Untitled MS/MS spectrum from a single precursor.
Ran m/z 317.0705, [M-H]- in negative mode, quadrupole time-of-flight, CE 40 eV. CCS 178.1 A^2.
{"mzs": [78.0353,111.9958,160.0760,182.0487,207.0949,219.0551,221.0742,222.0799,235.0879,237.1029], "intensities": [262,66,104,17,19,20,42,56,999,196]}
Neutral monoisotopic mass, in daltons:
318.0771
PRECURSOR_FORMULA:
C16H14ClN2O3-
What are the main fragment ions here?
237.1029 C15H13N2O-, 235.0879 C15H11N2O-, 78.0353 C5H4N-
The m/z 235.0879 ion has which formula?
C15H11N2O-
For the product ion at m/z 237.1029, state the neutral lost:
CHClO2
What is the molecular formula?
C16H15ClN2O3
What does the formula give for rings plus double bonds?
10
Substructure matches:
carboxylic acid, amide, benzene ring, pyridine, aryl chloride
In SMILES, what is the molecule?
CC(C)(C(=O)O)c1ccc(NC(=O)c2ccncc2Cl)cc1
